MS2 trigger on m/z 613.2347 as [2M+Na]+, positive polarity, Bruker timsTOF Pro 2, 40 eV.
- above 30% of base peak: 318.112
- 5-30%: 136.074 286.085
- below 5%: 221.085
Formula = C15H18FNO4
Fragments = 286.085 C14H14FNNaO3+; 136.074 C6H11NNaO+
Smiles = OC(=O)C1(COC)CCCN1C(=O)c1cccc(F)c1C
